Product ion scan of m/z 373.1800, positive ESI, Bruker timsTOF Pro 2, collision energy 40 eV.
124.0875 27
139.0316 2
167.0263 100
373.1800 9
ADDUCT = [M+H]+
CANDIDATE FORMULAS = C20H25ClN4O (+2.8 ppm), C13H19F3N10 (-5.1 ppm), C10H25FN8O4S (+6.4 ppm), C13H21F5N6O (+8.1 ppm); 76 CHNOPSFCl formulas within 10 ppm
FORMULA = C20H25ClN4O
PRECURSOR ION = C20H26ClN4O+
FRAGMENTS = 167.0263 C9H8ClO+, 124.0875 C6H10N3+
SMILES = Cc1cc(Cl)c(C(=O)N2CCCCC2c2nnc3n2CCCC3)cc1C
